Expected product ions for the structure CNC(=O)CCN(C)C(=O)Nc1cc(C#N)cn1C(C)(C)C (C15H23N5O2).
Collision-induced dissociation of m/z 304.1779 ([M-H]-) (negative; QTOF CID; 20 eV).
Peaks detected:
72.0465; 5 <C3H6NO-> | 106.0420; 15 <C5H4N3-> | 115.0883; 22 <C5H11N2O-> | 132.0203; 4 <C6H2N3O-> | 162.1039; 100 <C9H12N3-> | 163.0625; 5 <C7H7N4O-> | 219.1252; 79 <C11H15N4O-> | 304.1782; 43 <C15H22N5O2->
CCS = 178.3
